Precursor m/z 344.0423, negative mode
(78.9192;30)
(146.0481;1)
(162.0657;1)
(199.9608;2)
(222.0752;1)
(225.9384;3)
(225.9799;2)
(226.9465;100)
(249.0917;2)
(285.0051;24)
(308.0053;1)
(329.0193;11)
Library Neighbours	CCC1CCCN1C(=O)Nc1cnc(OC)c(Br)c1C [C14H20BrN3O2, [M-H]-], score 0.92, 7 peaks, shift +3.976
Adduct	[M-H]-
Neutral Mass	345.0488
Formula	C13H17BrFN3O2
Groups	methoxy, urea, pyridine, pyrrolidine, aryl bromide
Smiles	COc1ncc(NC(=O)N2CCC(CF)C2)c(C)c1Br
Instrument	Bruker timsTOF Pro 2
Collision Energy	40 eV
Ccs	173.4
